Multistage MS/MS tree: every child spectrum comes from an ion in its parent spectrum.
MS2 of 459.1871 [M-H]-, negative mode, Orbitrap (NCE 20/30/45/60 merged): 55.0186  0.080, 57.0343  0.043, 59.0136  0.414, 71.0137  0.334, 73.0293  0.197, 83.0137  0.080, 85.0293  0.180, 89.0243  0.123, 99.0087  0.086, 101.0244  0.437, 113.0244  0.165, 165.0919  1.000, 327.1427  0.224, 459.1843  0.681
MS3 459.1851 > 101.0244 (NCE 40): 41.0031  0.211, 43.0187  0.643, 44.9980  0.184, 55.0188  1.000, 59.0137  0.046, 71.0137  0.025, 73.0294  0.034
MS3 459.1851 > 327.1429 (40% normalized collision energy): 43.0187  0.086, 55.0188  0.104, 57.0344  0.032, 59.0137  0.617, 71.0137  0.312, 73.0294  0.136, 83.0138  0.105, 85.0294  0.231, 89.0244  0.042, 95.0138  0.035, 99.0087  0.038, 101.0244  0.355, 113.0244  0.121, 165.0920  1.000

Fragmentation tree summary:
C21H31O11- -(C17H26O8)-> C4H5O3-
C21H31O11- -(C5H8O4)-> C16H23O7-
FORMULA: C21H32O11
NP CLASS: Shikimates and Phenylpropanoids > Phenylethanoids (C6-C2) > Phenylethanoids
SMILES: CC(CCc1ccc(O)cc1)OC1OC(COC2OCC(O)(CO)C2O)C(O)C(O)C1O
